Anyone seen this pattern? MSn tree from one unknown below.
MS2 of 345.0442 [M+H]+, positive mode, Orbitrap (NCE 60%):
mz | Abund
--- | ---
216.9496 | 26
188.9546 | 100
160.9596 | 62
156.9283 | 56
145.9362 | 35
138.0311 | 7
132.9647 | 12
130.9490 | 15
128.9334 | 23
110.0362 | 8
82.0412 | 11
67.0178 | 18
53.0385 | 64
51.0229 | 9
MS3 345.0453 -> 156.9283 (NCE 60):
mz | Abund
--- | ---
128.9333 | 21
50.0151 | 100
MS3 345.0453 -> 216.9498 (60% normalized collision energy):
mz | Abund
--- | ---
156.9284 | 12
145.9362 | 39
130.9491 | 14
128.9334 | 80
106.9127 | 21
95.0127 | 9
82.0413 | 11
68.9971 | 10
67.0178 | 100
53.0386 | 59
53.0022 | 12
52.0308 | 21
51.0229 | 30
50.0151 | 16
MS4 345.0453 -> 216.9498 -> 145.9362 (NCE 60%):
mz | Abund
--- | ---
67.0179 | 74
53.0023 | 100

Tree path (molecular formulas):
C13H18BrN2O4+ -(C8H16N2O3)-> C5H2BrO+
C13H18BrN2O4+ -(C6H12N2O)-> C7H6BrO3+ -(C3H3O2)-> C4H3BrO+
Elemental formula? C13H17BrN2O4
Compound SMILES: COC(=O)c1cc(Br)oc1CN1CCN(C(C)=O)CC1
